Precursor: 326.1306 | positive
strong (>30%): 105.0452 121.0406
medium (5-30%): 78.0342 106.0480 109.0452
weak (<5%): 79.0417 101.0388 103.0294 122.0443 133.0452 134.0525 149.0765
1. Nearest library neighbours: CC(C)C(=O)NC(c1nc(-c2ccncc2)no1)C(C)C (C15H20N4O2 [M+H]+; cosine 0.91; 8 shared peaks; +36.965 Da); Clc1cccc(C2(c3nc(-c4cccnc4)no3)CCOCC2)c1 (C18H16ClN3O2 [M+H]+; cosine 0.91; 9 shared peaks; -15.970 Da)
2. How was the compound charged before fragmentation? [M+H]+
3. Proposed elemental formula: C18H16FN3O2
4. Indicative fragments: 109.0452 = fluorobenzyl
5. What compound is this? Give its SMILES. Fc1ccc(C2(c3nc(-c4cccnc4)no3)CCOCC2)cc1
6. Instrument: Bruker timsTOF Pro 2
7. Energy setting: 60 eV
8. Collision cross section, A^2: 185.1
